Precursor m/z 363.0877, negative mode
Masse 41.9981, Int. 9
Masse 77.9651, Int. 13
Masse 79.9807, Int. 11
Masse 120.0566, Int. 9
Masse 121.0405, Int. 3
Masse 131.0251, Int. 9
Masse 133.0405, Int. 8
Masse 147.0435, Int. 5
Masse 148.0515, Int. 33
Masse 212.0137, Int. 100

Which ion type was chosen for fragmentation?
[M-H]-
Candidate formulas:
C12H18F2N6OS2 (-0.5 ppm), C14H16N6O4S (-1.1 ppm), C22H12N4O2 (-2.9 ppm), C18H8N10 (+4.5 ppm), C11H23ClFN2O6P (-4.5 ppm); 69 CHNOPSFCl formulas within 5 ppm
Formula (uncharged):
C14H16N6O4S
Main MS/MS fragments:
212.0137 C7H6N3O3S-; 148.0515 C7H6N3O-; 77.9651 NO2S-
Do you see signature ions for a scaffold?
41.9981 = cyanate
Rings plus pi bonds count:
10
Exam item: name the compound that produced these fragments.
2-oxo-N-{[5-(oxolan-2-yl)-4H-1,2,4-triazol-3-yl]methyl}-2,3-dihydro-1H-1,3-benzodiazole-5-sulfonamide
What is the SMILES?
O=c1[nH]c2ccc(S(=O)(=O)NCc3nc(C4CCCO4)n[nH]3)cc2[nH]1
MS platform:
Orbitrap ID-X
Energy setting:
60% (normalized)
